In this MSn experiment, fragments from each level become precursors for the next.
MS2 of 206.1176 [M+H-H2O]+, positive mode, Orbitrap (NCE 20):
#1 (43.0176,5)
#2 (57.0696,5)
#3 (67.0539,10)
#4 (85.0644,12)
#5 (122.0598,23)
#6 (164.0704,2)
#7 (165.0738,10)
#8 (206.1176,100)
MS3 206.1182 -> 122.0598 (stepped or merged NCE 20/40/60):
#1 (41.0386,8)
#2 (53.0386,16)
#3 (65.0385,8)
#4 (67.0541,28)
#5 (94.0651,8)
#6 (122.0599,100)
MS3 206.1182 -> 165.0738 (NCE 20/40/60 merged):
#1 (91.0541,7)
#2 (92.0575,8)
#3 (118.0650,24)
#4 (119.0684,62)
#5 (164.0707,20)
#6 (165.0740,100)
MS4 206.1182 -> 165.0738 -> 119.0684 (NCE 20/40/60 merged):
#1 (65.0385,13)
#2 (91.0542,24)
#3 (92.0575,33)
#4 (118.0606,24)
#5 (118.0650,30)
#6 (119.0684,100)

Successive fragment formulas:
C12H16NO2+ -(C5H8O)-> C7H8NO+
- Which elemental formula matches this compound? C12H17NO3
- Top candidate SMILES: Cc1cc(C(=O)O)c(C)n1C1CCCOC1
- What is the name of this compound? 2,5-dimethyl-1-(oxan-3-yl)-1H-pyrrole-3-carboxylic acid
